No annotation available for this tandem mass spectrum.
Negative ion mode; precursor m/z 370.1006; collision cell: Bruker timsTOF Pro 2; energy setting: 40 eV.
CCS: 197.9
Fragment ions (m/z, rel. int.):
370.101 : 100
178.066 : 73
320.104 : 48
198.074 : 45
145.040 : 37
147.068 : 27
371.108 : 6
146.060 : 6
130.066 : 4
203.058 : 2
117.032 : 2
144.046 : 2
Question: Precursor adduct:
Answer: [M-H]-
Question: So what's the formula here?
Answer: C19H15F2N3O3
Question: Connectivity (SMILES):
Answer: O=C(c1n[nH]c(=O)c2ccccc12)N1CCCc2cc(OC(F)F)ccc21
